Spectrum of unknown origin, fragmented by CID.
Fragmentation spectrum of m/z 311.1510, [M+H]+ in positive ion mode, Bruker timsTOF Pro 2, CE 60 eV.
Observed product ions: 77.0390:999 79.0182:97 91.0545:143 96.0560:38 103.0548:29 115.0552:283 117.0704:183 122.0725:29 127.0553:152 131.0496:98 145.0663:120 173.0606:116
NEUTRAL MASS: 310.1430
FORMULA: C17H18N4O2
GROUPS: secondary amine; benzene ring; furan
SMILES: c1ccc(Oc2ccc(CNC3CCc4ncnn4C3)o2)cc1
NAME: N-[(5-phenoxyfuran-2-yl)methyl]-5H,6H,7H,8H-[1,2,4]triazolo[1,5-a]pyridin-6-amine
